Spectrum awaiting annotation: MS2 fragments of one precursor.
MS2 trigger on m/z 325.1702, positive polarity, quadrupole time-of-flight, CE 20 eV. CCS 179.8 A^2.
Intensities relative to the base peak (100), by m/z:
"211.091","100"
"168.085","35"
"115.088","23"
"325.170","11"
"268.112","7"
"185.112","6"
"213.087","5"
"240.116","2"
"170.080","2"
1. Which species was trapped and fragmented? [M+H]+
2. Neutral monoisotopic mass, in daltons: 324.1620
3. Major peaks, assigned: 211.091 C10H15N2OS+; 168.085 C9H14NS+; 115.088 C5H11N2O+
4. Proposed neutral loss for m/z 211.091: C5H10N2O
5. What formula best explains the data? C15H24N4O2S
6. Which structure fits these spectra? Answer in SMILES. CC(NC(=O)NCC(=O)NC1CC1)c1nc(C(C)(C)C)cs1
